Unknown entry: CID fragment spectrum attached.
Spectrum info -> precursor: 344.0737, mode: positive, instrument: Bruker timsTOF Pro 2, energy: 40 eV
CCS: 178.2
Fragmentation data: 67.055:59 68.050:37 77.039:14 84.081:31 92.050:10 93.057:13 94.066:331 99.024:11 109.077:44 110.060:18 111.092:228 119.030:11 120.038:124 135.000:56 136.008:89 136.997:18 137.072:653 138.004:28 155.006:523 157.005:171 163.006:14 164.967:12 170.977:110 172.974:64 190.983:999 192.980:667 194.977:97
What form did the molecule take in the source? [M+H]+. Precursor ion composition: C15H17Cl2FN3O+. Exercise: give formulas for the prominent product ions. 190.983 C8H6Cl2F+; 155.006 C8H5ClF+; 137.072 C7H9N2O+; 111.092 C6H11N2+; 94.066 C6H8N+. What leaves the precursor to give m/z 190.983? C7H11N3O. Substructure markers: 84.081 = tetrahydropyridinium (piperidine type). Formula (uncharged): C15H16Cl2FN3O. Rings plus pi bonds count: 8. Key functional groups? nitrile, urea, benzene ring, piperidine, aryl fluoride, aryl chloride. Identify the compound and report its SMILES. CC(NC(=O)N1CCC(C#N)CC1)c1cc(F)c(Cl)cc1Cl.
